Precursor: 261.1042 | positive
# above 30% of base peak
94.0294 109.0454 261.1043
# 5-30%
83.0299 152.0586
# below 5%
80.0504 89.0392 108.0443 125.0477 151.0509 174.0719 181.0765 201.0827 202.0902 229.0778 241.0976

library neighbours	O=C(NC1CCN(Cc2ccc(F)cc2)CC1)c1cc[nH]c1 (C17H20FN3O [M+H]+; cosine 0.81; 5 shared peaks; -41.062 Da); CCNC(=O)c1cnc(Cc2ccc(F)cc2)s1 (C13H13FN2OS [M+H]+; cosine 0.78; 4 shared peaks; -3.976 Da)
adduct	[M+H]+
formula	C14H13FN2O2
fragments	201.0827 C12H10FN2+, 152.0586 C7H8N2O2+, 109.0454 C7H6F+
smiles	COC(=O)c1cncc(NCc2ccc(F)cc2)c1
name	methyl 5-{[(4-fluorophenyl)methyl]amino}pyridine-3-carboxylate
instrument	Bruker timsTOF Pro 2
collision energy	20/40/60 eV combined
ccs	163.6
